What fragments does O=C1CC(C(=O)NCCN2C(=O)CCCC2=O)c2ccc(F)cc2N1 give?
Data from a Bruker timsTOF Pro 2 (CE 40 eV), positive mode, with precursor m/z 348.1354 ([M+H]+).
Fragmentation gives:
mz: 112.076; 139.087; 140.071; 146.040; 164.051
rel_int: 5; 6; 56; 28; 100
ann: C6H10NO+; C7H11N2O+; C7H10NO2+; C9H5FN+; C9H7FNO+
